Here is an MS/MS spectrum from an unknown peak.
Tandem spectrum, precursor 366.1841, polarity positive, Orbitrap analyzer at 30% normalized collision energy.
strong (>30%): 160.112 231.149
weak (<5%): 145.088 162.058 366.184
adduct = [M+H]+
precursor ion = C18H28N3O3S+
fragments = 231.149 C14H19N2O+, 160.112 C11H14N+
formula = C18H27N3O3S
rdbe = 7
groups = amide; sulfone; tertiary amine; aniline nitrogen; benzene ring
smiles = c1cc(C2(C(=O)NCCN3CCS(=O)(=O)CC3)CC2)ccc1N(C)C
